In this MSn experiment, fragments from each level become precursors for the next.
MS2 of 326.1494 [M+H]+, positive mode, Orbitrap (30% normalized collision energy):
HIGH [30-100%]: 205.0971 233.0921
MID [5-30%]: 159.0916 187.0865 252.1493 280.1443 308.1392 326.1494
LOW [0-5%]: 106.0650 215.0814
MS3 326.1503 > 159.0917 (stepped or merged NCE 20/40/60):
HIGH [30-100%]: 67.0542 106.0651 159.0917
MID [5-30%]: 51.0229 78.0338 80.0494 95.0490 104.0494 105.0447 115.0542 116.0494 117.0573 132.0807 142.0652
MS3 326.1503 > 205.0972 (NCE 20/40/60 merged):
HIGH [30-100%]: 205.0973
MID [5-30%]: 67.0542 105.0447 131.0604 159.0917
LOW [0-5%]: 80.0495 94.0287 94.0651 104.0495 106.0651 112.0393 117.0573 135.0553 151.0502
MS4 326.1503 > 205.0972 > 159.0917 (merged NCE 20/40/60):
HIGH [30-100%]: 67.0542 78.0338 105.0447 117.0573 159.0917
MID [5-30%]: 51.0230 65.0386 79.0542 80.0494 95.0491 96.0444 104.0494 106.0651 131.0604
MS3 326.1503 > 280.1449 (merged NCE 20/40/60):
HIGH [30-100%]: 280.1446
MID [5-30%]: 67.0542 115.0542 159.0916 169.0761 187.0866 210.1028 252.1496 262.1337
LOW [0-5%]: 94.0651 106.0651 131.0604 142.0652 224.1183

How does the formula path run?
C18H20N3O3+ -(C8H9NO3)-> C10H11N2+
C18H20N3O3+ -(C7H7NO)-> C11H13N2O2+ -(CH2O2)-> C10H11N2+
C18H20N3O3+ -(CH2O2)-> C17H18N3O+
1. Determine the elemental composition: C18H19N3O3
2. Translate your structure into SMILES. O=C(O)c1cccc(N2CCCC(C(=O)Nc3ccccc3)C2)n1
